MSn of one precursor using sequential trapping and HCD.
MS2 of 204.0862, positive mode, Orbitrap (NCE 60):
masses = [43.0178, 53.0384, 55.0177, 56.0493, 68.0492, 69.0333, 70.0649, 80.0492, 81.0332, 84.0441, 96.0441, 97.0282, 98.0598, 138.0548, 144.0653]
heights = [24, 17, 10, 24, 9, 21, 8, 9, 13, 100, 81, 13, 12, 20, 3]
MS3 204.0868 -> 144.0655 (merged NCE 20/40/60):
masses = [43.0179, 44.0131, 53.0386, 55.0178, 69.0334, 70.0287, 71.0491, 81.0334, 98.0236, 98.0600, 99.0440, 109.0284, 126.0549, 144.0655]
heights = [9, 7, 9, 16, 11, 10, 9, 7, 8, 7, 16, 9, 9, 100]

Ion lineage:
C8H14NO5+ -(C2H4O2)-> C6H10NO3+
Q: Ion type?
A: [M+H-H2O]+
Q: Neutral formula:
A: C8H15NO6
Q: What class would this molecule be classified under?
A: Organooxygen compounds / Carbohydrates and carbohydrate conjugates
Q: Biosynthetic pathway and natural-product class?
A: Carbohydrates / Aminosugars and aminoglycosides / Aminosugars
Q: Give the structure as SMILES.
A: C1(O)C(O)C(CO)OC(O)C1NC(C)=O
Q: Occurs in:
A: Homo sapiens, Escherichia coli, Caenorhabditis elegans
